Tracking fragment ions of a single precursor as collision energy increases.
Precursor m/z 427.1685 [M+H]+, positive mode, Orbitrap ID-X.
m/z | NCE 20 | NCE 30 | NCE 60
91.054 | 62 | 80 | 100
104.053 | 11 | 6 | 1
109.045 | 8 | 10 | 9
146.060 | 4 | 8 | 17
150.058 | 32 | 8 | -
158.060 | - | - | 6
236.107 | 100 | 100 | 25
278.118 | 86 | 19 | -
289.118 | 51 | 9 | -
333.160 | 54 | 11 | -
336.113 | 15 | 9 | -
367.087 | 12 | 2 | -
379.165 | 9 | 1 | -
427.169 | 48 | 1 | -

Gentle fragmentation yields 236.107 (C16H14NO+) as the main ion, while stronger fragmentation makes 91.054 (C7H7+) the main ion.
Fragments: 336.113 C16H20N2O4S+; 333.160 C21H21N2O2+; 289.118 C15H17N2O4+; 278.118 C18H16NO2+; 236.107 C16H14NO+; 150.058 C5H12NO2S+; 146.060 C9H8NO+; 104.053 C4H10NS+
Formula: C23H26N2O4S
Class: Amino acids, peptides, and analogues
Smiles: CSCCC(NC(=O)CCn1ccc2ccc(OCc3ccccc3)cc21)C(=O)O
